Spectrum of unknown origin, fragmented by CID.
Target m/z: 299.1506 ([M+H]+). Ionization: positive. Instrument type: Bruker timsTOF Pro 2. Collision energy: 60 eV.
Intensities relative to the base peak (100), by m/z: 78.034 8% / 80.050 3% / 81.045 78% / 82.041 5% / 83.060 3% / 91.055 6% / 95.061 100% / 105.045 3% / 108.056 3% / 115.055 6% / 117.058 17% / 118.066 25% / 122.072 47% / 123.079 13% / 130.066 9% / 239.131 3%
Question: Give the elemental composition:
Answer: C16H18N4O2
Question: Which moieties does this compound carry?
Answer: amide, alcohol, aniline nitrogen, benzene ring, pyrimidine
Question: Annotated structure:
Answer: CNc1nc(C)cc(C(=O)N2CC(CO)c3ccccc32)n1
